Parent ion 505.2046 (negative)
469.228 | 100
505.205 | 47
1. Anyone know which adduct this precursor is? [M+Cl]-
2. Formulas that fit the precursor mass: C23H36F2N4S2 (+0.5 ppm), C15H32F2N10O3S (+0.9 ppm), C20H38O12 (-2.4 ppm), C16H33F2N8O4P (+4.6 ppm), C31H35O2P (-4.8 ppm); 84 CHNOPSFCl formulas within 5 ppm
3. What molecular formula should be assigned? C20H38O12
4. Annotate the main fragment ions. 469.228 C20H37O12-
5. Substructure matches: alcohol; glycoside
6. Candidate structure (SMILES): CC(C)CCC(O)CCOC1OC(CO)C(O)C(O)C1OC1OC(CO)C(O)C(O)C1O
7. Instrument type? Orbitrap ID-X
8. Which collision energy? NCE 20%
